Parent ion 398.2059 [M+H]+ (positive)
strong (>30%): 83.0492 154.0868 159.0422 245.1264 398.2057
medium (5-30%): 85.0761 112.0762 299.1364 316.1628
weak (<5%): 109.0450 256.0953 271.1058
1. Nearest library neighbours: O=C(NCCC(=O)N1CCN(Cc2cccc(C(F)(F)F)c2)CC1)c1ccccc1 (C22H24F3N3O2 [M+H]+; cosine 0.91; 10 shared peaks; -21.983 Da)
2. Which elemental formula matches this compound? C20H26F3N3O2
3. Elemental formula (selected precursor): C20H27F3N3O2+
4. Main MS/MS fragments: 245.1264 C12H16F3N2+, 154.0868 C8H12NO2+, 83.0492 C5H7O+
5. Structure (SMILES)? CC1CC1C(=O)NCCC(=O)N1CCN(Cc2ccc(C(F)(F)F)cc2)CC1
6. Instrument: Bruker timsTOF Pro 2
7. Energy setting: 20/40/60 eV combined
8. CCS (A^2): 189.3
